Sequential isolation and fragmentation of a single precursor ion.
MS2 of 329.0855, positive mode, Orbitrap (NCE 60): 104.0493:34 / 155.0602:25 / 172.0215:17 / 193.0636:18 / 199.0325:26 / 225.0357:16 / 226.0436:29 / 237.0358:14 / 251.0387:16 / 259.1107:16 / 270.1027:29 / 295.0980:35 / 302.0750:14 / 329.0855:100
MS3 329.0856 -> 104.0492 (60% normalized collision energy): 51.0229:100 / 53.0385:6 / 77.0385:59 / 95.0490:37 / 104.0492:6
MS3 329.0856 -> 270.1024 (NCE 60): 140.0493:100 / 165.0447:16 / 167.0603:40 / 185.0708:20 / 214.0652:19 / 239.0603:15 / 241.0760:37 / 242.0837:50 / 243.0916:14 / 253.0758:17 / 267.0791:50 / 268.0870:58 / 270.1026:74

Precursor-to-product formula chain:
C19H13N4S+ -(CHNS)-> C18H12N3+
Q: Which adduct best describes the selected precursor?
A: [M+H]+
Q: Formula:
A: C19H12N4S
Q: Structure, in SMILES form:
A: N#Cc1sc2nnc(-c3ccccc3)c(-c3ccccc3)c2c1N
